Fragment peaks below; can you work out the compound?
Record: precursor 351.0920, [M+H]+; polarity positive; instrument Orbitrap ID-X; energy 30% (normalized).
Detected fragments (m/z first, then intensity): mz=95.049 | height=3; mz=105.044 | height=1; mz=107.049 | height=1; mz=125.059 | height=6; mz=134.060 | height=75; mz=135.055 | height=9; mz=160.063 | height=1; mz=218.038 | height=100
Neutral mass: 350.0837
Which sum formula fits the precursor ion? C18H15N4O2S+
Top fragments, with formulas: 218.038 C10H8N3OS+, 134.060 C8H8NO+
Fragment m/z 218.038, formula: C10H8N3OS+
Single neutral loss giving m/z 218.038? C8H7NO
Formula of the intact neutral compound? C18H14N4O2S
Number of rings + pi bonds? 14
Which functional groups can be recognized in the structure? methoxy; thioether; benzene ring; furan
Annotated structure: COc1ccc(C2Nn3c(nnc3-c3cc4ccccc4o3)S2)cc1
